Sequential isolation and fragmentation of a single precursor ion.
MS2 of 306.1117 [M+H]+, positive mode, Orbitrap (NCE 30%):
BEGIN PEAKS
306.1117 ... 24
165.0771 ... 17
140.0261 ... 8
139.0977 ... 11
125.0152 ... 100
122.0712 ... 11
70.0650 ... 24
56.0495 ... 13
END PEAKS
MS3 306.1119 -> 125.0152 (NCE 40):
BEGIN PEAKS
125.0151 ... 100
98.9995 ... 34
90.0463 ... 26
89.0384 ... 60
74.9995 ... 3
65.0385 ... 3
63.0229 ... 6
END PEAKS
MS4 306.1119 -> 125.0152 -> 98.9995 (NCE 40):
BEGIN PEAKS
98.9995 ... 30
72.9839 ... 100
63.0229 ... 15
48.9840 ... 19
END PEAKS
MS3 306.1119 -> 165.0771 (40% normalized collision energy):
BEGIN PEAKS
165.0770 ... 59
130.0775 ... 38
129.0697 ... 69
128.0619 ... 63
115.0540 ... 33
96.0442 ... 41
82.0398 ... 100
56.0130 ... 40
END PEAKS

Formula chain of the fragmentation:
C14H17ClN5O+ -(C7H11N5O)-> C7H6Cl+ -(C2H2)-> C5H4Cl+
C14H17ClN5O+ -(C7H8ClN)-> C7H9N4O+
FORMULA	C14H16ClN5O
SMILES	O=C(NCc1ccc(Cl)cc1)N1CC(Cn2ccnn2)C1
